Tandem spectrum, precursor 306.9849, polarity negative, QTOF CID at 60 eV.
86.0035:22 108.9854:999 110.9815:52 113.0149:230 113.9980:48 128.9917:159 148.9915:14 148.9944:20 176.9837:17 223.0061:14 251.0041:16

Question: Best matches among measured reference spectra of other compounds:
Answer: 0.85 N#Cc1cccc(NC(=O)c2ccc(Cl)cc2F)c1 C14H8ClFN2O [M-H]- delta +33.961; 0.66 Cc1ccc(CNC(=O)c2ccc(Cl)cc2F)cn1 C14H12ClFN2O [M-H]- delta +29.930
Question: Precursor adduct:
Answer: [M-H]-
Question: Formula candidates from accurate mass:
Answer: C14H7Cl2FN2O (+0.7 ppm), C14H3F3O5 (-3.5 ppm), C13H4N6S2 (-5.6 ppm), C8H10ClN4O3PS (+7.1 ppm), C11H13ClO4S2 (-7.1 ppm); 79 CHNOPSFCl formulas within 10 ppm
Question: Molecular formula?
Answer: C14H7Cl2FN2O
Question: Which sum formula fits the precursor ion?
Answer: C14H6Cl2FN2O-
Question: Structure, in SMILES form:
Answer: N#Cc1ccc(NC(=O)c2ccc(Cl)cc2F)cc1Cl
